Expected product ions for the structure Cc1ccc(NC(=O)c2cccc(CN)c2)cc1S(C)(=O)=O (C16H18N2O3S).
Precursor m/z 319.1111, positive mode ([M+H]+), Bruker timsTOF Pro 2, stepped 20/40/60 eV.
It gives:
mz,intensity,formula
302.085,999,C16H16NO3S+
223.099,996,C15H13NO+
119.049,819,C8H7O+
222.092,604,C15H12NO+
90.047,506,C7H6+
208.076,414,C14H10NO+
91.054,268,C7H7+
319.112,232,C16H19N2O3S+
194.097,221,C14H12N+
118.042,216,C8H6O+
89.039,212,C7H5+
180.081,131,C13H10N+
